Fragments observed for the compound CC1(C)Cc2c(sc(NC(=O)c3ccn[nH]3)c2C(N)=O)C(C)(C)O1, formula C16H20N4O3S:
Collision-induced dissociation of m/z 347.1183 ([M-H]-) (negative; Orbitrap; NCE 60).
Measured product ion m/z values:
41.9982 (I=70)
65.0141 (I=8)
67.0298 (I=51)
92.0250 (I=37)
110.0356 (I=57)
136.0149 (I=11)
144.0450 (I=3)
145.0530 (I=3)
152.0536 (I=19)
161.0717 (I=5)
163.0094 (I=38)
176.0535 (I=6)
177.0485 (I=2)
178.0328 (I=55)
227.0278 (I=6)
242.0514 (I=3)
243.0588 (I=13)
244.0540 (I=3)
246.0699 (I=18)
271.0649 (I=100)
